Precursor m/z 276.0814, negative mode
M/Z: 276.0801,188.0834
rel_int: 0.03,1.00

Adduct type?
[M-H]-
Composition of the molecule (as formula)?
C13H15N3O2S
Structure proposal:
CSCC(=O)N(C)Cc1nc2ccccc2c(=O)[nH]1
MS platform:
Bruker timsTOF Pro 2
Collision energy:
20 eV
CCS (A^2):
164.4
